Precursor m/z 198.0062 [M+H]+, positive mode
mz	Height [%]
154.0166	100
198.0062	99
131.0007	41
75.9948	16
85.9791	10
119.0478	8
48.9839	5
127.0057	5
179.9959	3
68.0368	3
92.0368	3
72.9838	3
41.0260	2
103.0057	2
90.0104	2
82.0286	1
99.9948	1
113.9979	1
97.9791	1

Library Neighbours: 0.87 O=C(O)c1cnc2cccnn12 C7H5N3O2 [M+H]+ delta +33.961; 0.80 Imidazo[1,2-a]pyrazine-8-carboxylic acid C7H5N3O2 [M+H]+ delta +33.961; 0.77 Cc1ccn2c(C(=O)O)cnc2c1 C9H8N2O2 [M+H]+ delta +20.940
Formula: C7H4ClN3O2
Rdbe: 7
Smiles: O=C(O)c1cnc2ncc(Cl)cn12
Instrument: Orbitrap ID-X, MSn scans merged into one pseudo-MS2
Collision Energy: merged NCE 20/40/45/60
